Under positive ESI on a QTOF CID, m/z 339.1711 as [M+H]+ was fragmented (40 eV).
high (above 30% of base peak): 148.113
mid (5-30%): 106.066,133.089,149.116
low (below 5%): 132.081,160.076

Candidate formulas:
C20H22N2O3 (+2.3 ppm), C17H26ClF3O (+4.1 ppm), C18H19FN6 (-5.0 ppm), C15H28FO5P (-6.0 ppm), C13H19FN8O2 (+6.9 ppm); 45 CHNOPSFCl formulas within 10 ppm
Which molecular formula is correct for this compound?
C20H22N2O3
Formula, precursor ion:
C20H23N2O3+
Structural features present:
amide; lactam; phenol; benzene ring
Connectivity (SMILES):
N(C(=O)C1CC(=O)N(c2cccc(C(C)C)c2)C1)c1ccccc1O
